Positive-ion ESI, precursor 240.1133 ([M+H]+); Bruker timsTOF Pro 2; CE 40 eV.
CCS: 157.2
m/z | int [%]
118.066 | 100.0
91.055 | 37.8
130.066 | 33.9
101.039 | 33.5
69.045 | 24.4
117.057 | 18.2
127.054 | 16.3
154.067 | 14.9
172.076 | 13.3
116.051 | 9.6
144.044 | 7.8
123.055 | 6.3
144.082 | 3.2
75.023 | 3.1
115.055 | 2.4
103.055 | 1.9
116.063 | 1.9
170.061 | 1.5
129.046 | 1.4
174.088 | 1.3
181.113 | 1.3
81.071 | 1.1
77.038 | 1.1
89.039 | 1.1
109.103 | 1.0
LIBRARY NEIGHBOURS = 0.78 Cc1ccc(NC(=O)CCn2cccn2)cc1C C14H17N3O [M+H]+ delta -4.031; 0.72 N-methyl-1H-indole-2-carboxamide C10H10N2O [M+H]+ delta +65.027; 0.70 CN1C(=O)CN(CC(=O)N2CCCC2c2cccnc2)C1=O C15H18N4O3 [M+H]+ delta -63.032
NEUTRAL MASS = 239.1059
FORMULA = C14H13N3O
SMILES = C#Cc1cccc(NC(=O)CCn2cccn2)c1
NAME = N-(3-ethynylphenyl)-3-(1H-pyrazol-1-yl)propanamide
